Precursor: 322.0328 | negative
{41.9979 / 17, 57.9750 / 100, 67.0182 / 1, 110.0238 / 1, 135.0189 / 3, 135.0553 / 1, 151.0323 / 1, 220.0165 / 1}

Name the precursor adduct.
[M-H]-
Provide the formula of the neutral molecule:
C13H13N3O3S2
Do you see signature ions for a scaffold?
41.9979 = cyanate
Top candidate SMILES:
c1coc(C(=O)NC(=S)Nc2sc(C)c(C)c2C(N)=O)c1
Which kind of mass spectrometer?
Orbitrap ID-X
Collision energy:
NCE 60
